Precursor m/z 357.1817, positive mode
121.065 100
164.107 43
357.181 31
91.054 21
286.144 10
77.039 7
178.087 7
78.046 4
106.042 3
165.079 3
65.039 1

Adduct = [M+H]+
Formula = C20H24N2O4
Fragments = 164.107 C10H14NO+, 121.065 C8H9O+, 91.054 C7H7+
Diagnostic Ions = 91.054 = benzyl/tropylium; 77.039 = phenyl
Smiles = COc1cccc(CN(C)CC(=O)Nc2ccc3c(c2)OCCCO3)c1
Instrument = Bruker timsTOF Pro 2
Collision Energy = stepped 20/40/60 eV
Ccs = 189.7
